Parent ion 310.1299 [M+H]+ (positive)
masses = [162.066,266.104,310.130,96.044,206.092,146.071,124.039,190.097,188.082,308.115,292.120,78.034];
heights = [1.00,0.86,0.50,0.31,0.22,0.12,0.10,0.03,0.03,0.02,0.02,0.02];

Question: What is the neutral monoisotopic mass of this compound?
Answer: 309.1226
Question: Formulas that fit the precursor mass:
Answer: C16H15N5O2 (+0.2 ppm), C13H24FNO2S2 (-2.0 ppm), C11H18F3N5S (-2.8 ppm), C11H15F4N5O (+4.4 ppm); 15 CHNOPSFCl formulas within 5 ppm
Question: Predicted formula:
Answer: C16H15N5O2
Question: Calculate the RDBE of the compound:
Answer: 12
Question: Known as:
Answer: 4-{4-[5-(PYRIDIN-2-YL)-1,2,4-OXADIAZOL-3-YL]PYRIDIN-2-YL}MORPHOLINE
Question: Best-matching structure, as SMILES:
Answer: c1ccc(-c2nc(-c3ccnc(N4CCOCC4)c3)no2)nc1
Question: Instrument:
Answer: Orbitrap ID-X
Question: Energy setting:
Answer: 45% (normalized)
